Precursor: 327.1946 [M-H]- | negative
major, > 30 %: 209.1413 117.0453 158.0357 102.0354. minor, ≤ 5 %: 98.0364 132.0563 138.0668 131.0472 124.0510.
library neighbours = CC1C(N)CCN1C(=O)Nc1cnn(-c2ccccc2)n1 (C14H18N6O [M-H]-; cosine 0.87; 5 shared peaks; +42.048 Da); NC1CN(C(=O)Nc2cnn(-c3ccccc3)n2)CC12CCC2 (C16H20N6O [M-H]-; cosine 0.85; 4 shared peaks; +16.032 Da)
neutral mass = 328.2012
formula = C17H24N6O
smiles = CC1CN(C)CCC1N(C)C(=O)Nc1cnn(-c2ccccc2)n1
name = 1-(1,3-dimethylpiperidin-4-yl)-1-methyl-3-(2-phenyl-2H-1,2,3-triazol-4-yl)urea
instrument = Bruker timsTOF Pro 2
collision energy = 60 eV
ccs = 189.1
